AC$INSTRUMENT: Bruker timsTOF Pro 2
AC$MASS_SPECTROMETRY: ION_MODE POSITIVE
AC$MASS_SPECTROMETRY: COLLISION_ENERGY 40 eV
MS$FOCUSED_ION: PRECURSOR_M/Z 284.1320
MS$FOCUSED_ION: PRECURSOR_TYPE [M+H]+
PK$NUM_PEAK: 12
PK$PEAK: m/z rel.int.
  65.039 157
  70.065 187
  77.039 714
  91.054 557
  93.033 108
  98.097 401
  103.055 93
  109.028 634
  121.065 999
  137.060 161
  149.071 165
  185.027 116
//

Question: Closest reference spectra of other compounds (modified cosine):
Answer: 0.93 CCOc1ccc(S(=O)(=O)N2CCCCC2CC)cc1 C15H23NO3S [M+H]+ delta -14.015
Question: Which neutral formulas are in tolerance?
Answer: C12H15F2N5O (+0.9 ppm), C14H21NO3S (+1.8 ppm), C12H23F2NS2 (+2.6 ppm), C10H20F2N3O2P (-4.9 ppm), C15H14FN5 (+4.9 ppm); 18 CHNOPSFCl formulas within 10 ppm
Question: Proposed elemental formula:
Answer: C14H21NO3S
Question: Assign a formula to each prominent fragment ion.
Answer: 185.027 C8H9O3S+; 121.065 C8H9O+; 98.097 C6H12N+; 93.033 C6H5O+; 91.054 C7H7+; 77.039 C6H5+; 70.065 C4H8N+; 65.039 C5H5+
Question: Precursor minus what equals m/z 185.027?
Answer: C6H13N
Question: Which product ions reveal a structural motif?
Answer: 77.039 = phenyl
Question: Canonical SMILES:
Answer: CCOc1ccc(S(=O)(=O)N2CCCCCC2)cc1
